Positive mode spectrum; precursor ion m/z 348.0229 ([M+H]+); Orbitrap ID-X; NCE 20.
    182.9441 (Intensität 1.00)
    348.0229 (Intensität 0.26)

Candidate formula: C16H14BrNO3. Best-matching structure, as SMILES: c1cccc(Br)c1C(=O)Oc1ccc(NC(=O)CC)cc1. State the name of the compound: 4-(propionylamino)phenyl 2-bromobenzoate.
